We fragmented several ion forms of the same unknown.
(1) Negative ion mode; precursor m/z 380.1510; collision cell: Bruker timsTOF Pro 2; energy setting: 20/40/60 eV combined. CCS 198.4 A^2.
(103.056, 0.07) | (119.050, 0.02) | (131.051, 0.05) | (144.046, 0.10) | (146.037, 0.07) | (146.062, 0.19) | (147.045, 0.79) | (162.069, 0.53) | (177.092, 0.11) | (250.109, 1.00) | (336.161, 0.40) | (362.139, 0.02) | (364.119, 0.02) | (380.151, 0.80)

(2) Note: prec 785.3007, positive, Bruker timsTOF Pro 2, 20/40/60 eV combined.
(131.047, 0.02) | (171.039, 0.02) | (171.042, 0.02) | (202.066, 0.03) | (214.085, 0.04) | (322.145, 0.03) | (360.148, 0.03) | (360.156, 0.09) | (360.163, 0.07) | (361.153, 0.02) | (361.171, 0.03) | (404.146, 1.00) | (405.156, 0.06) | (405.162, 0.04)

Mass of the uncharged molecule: 381.1583 from 380.1510 as [M-H]-; 381.1557 from 785.3007 as [2M+Na]+.
Formula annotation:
C22H23NO5
Annotate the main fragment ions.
from the [M-H]- precursor, 336.161 C21H22NO3-; 250.109 C13H16NO4-; 162.069 C10H10O2-; 147.045 C9H7O2-; 146.062 C9H8NO-
Please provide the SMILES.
COc1cc2c(cc1OC)C(CC(=O)O)N(C(=O)C1Cc3ccccc31)CC2
